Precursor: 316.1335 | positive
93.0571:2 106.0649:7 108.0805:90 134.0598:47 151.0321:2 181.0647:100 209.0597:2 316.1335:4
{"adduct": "[M+H]+", "formula": "C21H17NO2", "smiles": "CN(C(=O)Cc1coc2ccc3ccccc3c12)c1ccccc1", "instrument": "Orbitrap ID-X", "collision_energy": "NCE 30%"}
